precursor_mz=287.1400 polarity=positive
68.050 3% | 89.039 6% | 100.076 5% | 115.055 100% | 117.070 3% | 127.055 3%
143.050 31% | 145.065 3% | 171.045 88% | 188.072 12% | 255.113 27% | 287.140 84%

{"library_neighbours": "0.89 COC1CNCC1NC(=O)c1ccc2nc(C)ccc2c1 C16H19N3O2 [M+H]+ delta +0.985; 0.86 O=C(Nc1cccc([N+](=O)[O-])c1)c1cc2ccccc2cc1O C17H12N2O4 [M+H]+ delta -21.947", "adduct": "[M+H]+", "neutral_mass": "286.1317", "candidate_formulas": "C16H18N2O3 (+3.4 ppm), C13H22ClF3O (+5.6 ppm), C11H19ClN6O (+6.4 ppm); 30 CHNOPSFCl formulas within 10 ppm", "formula": "C16H18N2O3", "smiles": "COC1CNCC1NC(=O)c1cccc(-c2ccoc2)c1", "name": "3-(furan-3-yl)-N-(4-methoxypyrrolidin-3-yl)benzamide", "instrument": "Bruker timsTOF Pro 2", "collision_energy": "stepped 20/40/60 eV"}
